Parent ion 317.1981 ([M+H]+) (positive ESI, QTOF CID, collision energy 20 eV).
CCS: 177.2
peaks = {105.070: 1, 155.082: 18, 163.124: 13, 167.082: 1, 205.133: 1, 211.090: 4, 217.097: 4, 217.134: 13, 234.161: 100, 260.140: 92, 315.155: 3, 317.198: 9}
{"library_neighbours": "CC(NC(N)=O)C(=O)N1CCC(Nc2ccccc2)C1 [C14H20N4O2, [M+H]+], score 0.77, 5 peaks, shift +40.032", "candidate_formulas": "C10H24N10S (+0.7 ppm), C17H24N4O2 (+2.8 ppm), C17H32OS2 (+4.3 ppm), C12H25ClN8 (+5.5 ppm); 19 CHNOPSFCl formulas within 10 ppm", "formula": "C17H24N4O2", "fragments": "260.140 C14H18N3O2+, 234.161 C13H20N3O+, 217.134 C13H17N2O+, 217.097 C12H13N2O2+, 163.124 C10H15N2+, 155.082 C7H11N2O2+", "smiles": "O=C(NCCC(=O)N1CCN(c2ccccc2)CC1)NC1CC1"}
